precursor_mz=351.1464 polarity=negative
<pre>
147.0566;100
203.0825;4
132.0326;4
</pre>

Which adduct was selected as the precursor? [M-H]-. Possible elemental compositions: C19H20N4O3 (+0.4 ppm), C11H24N6O5S (+2.2 ppm), C13H24F4O6 (+7.9 ppm); 59 CHNOPSFCl formulas within 10 ppm. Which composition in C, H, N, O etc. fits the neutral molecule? C19H20N4O3. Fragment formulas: 203.0825 C11H11N2O2-; 147.0566 C8H7N2O-; 132.0326 C7H4N2O-. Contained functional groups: amide, benzene ring, imidazole. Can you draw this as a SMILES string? n1(CCC(=O)NC(C(N)=O)c2ccccc2)c(=O)n(C)c2ccccc21. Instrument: Bruker timsTOF Pro 2. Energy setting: 20 eV. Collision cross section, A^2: 184.3.
